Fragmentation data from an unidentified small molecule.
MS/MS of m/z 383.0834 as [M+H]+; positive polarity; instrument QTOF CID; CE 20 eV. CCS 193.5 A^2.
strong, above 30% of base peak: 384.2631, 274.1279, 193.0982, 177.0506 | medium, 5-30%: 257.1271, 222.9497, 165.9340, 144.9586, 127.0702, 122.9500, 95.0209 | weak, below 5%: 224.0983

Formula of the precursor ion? C17H20ClN2O4S+
Molecular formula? C17H19ClN2O4S
Which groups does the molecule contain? amide; aniline nitrogen; sulfonamide; benzene ring; aryl chloride
Structure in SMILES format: CCNC(=O)COc1cccc(NS(=O)(=O)c2ccc(Cl)cc2C)c1
